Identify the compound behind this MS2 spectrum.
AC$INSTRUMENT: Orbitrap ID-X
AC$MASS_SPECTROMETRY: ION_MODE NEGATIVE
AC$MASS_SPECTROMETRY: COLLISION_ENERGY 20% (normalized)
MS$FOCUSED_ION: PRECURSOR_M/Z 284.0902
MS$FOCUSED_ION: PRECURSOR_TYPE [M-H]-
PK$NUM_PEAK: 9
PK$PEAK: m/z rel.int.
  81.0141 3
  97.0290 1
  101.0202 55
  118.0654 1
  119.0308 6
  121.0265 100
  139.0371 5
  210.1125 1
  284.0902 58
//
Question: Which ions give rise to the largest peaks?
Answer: 139.0371 C5H6F3O-; 121.0265 C5H4F3-; 119.0308 C5H5F2O-; 101.0202 C5H3F2-
Question: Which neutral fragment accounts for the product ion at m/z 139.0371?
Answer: C9H7NO
Question: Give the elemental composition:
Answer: C14H14F3NO2
Question: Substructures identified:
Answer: carboxylic acid; tertiary amine; benzene ring; piperidine; pyrrolidine; trifluoromethyl
Question: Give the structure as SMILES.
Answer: O=C(O)C12CN(Cc3ccccc3)CC1(C(F)(F)F)C2
Question: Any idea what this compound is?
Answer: 3-Benzyl-5-(trifluoromethyl)-3-azabicyclo[3.1.0]hexane-1-carboxylic acid
